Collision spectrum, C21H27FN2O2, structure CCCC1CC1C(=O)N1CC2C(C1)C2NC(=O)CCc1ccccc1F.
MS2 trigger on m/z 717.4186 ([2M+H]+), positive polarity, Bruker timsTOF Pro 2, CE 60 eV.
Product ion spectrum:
70.0655, 15; 82.0651, 100; 83.0846, 8; 91.0543, 13; 99.0920, 27; 111.0809, 45; 125.0706, 8; 128.1079, 5; 151.0558, 5; 180.1391, 16; 192.1387, 37; 209.1647, 59; 220.1134, 5; 232.1131, 5; 249.1374, 9
